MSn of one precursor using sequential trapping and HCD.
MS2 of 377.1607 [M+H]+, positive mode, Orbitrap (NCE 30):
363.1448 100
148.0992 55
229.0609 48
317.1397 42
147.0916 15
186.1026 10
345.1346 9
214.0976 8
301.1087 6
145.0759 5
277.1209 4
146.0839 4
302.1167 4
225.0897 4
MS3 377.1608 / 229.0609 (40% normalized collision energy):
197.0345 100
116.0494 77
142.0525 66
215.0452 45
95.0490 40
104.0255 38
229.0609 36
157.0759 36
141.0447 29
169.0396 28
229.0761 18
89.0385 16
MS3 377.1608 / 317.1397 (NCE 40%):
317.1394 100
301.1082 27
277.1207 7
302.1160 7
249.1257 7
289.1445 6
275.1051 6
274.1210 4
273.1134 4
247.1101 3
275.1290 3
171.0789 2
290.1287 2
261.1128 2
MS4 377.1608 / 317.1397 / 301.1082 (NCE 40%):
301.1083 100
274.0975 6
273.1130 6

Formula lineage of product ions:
C21H21N4O3+, minus C9H12N2 gives C12H9N2O3+
C21H21N4O3+, minus C2H4O2 gives C19H17N4O+, minus CH4 gives C18H13N4O+
FORMULA	C21H20N4O3
SMILES	COC(=O)c1cc(C(=O)N2CCN(C)c3ccccc32)n(-c2ccccc2)n1
